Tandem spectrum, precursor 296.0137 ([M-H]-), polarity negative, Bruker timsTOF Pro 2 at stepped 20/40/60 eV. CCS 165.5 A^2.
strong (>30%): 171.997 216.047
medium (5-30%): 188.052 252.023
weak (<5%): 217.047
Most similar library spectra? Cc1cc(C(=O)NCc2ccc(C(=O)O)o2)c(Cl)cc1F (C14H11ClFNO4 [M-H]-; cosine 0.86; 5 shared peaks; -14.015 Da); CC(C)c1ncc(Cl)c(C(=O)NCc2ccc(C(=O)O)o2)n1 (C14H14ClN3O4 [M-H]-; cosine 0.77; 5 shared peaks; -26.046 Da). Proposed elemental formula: C13H9ClFNO4. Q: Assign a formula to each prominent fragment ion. 252.023 C12H8ClFNO2-, 216.047 C12H7FNO2-, 188.052 C11H7FNO-, 171.997 C7H4ClFNO-. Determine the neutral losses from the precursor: CO2 (carbon dioxide) to 252.023. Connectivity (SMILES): O=C(O)c1ccc(CNC(=O)c2cccc(F)c2Cl)o1.
